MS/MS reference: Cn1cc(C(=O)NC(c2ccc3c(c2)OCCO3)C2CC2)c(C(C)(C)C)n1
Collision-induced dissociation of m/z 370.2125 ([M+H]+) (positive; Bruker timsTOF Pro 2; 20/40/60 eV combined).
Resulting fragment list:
INTENSE (over 30%): 370.2137 [C21H28N3O3+] / 189.0918 [C12H13O2+]
MODERATE (5 to 30%): 182.1296 [C9H16N3O+] / 174.0683 [C9H8N3O+] / 117.0705 [C9H9+] / 109.0402 [C5H5N2O+] / 165.1030 [C9H13N2O+] / 149.0622 [C9H9O2+] / 115.0548 [C9H7+] / 145.0656 [C10H9O+] / 118.0420
FAINT (up to 5%): 133.0655 [C9H9O+] / 126.0669 [C5H8N3O+] / 105.0704 [C8H9+] / 91.0550 [C7H7+] / 83.0613 [C4H7N2+]
